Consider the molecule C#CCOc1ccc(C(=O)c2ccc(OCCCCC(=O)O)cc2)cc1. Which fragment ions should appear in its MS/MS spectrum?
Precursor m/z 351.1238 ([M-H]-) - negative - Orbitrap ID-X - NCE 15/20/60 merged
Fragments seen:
<masses>251.0694 212.0462 211.0384 183.0436 184.0515 131.0492 158.0360 156.0568 93.0337 167.0489</masses>
<heights>1.00 0.43 0.35 0.17 0.13 0.09 0.05 0.04 0.02 0.02</heights>
<annotation>"C16H11O3-" "C13H8O3-" "C13H7O3-" "C12H7O2-" "C12H8O2-" "C9H7O-" "C10H6O2-" "C11H8O-" "C6H5O-" "C12H7O-"</annotation>
